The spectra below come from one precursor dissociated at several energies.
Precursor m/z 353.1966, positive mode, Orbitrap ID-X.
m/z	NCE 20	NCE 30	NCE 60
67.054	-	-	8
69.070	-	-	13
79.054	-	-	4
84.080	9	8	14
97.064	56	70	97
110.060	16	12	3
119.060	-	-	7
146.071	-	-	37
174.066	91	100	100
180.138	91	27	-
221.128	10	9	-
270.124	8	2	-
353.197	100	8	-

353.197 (C20H25N4O2+) is most intense at low collision energy but is overtaken by 174.066 (C9H8N3O+) at high collision energy.
{"adduct": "[M+H]+", "fragments": "180.138 C11H18NO+; 174.066 C9H8N3O+; 146.071 C8H8N3+; 110.060 C6H8NO+; 97.064 C6H9O+; 84.080 C5H10N+; 69.070 C5H9+", "formula": "C20H24N4O2", "smiles": "CC1(C)CC1C(=O)N1CCC(Oc2ncc(-c3ccncc3)cn2)CC1"}
